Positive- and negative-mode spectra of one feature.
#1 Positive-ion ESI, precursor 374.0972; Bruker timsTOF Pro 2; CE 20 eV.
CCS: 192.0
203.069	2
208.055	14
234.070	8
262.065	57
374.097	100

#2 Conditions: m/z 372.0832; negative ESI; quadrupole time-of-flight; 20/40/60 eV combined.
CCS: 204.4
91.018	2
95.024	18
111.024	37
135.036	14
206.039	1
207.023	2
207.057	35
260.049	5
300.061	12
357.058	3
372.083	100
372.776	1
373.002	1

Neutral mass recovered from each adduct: 373.0899 from 374.0972 as [M+H]+, 373.0905 from 372.0832 as [M-H]-.
Question: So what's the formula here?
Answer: C18H16FN3O3S
Question: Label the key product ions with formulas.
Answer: from the [M-H]- precursor, 300.061 C15H11FN3OS-, 260.049 C12H10N3O2S-, 111.024 C9H3-
Question: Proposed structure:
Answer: CC(Oc1ccc(F)cc1)C(=O)Nc1nc(-c2ccc(OC)cc2)ns1
